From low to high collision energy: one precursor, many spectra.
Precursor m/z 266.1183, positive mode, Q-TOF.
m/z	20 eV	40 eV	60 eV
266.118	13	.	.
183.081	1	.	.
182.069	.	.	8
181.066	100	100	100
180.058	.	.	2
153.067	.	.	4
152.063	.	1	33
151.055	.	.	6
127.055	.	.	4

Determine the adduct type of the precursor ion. [M+H]+. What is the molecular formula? C17H15NO2. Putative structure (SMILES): C=CCNC(=O)C1c2ccccc2Oc2ccccc21.
